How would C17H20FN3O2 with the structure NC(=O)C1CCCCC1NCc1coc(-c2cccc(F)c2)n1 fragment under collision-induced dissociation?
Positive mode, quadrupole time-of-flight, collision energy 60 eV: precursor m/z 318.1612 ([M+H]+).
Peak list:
Tall | 101.039, 121.045
Medium | 75.023, 79.054, 81.070, 148.056
Short | 95.029, 129.045
CCS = 177.6
